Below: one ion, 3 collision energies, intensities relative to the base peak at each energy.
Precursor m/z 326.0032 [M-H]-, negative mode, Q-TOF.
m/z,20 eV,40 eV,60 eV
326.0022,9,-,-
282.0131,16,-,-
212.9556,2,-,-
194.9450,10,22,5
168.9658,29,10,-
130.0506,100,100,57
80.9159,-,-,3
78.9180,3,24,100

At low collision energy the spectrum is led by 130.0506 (C5H8NO3-); at high energy, 78.9180 (Br-) takes over.
- Product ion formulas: 282.0131 C12H13BrNO2-, 194.9450 C8H4BrO-, 168.9658 C7H6Br-, 130.0506 C5H8NO3-, 78.9180 Br-
- Predicted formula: C13H14BrNO4
- Give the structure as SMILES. O=C(O)C1COCCN1C(=O)Cc1ccccc1Br
